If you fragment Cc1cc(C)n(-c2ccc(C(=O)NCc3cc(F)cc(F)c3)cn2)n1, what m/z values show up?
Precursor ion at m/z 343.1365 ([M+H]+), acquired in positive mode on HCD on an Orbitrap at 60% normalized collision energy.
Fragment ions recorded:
high, over 30%	173.095 131.073 127.035
mid, 5 to 30%	343.136 202.097 199.098 161.071 158.060 149.071 145.089 144.081 133.076 132.068 130.065 78.034 70.065
